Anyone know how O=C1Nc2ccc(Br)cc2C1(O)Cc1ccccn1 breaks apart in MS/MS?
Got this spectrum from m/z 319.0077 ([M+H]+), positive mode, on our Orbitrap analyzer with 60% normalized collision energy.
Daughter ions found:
300.9970:21[C14H10BrN2O+] 282.9866:100[C14H8BrN2+] 222.0787:9[C14H10N2O+] 221.0710:16[C14H9N2O+] 204.0682:17[C14H8N2+] 194.0837:55[C13H10N2+] 96.0442:14 93.0571:16[C6H7N+]
